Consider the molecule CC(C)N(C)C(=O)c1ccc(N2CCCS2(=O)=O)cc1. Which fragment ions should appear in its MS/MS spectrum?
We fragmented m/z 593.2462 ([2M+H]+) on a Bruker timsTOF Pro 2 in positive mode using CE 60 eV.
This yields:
{"data": [[106.0655, 92, "C7H8N+"], [132.0452, 46, "C8H6NO+"], [134.0965, 22, "C9H12N+"], [163.0878, 34, "C9H11N2O+"], [198.0586, 52, "C9H12NO2S+"], [224.0381, 1000, "C10H10NO3S+"], [255.0801, 401, "C11H15N2O3S+"]]}
CCS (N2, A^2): 229.8
